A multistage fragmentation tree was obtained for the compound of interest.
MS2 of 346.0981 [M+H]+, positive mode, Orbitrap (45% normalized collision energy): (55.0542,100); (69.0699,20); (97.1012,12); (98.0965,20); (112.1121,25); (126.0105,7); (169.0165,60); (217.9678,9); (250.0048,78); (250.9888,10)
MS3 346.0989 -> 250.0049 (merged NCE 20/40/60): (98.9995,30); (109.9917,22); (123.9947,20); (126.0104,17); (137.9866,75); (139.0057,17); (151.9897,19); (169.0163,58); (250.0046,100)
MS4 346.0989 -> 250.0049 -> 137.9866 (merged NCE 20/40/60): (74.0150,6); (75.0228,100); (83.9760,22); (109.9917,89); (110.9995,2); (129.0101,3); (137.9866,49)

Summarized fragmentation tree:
C14H21ClN3O3S+ -(C7H12)-> C7H9ClN3O3S+ -(H6N3O2S)-> C7H3ClO+
Question: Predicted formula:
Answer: C14H20ClN3O3S
Question: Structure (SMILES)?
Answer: NS(=O)(=O)c1cc(C(=O)NN2C(C)CCCC2C)ccc1Cl
Question: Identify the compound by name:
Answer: clopamide
